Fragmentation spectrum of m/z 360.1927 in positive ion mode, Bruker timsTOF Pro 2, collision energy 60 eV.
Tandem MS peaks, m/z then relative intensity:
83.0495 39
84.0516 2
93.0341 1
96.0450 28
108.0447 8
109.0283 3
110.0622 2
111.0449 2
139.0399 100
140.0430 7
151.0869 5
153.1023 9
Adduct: [M+H]+
Formula: C19H25N3O4
Name: {5-[3-({2-[(dimethylamino)methyl]pyridin-4-yl}oxy)pyrrolidine-1-carbonyl]-4-methylfuran-2-yl}methanol
Smiles: Cc1cc(CO)oc1C(=O)N1CCC(Oc2ccnc(CN(C)C)c2)C1
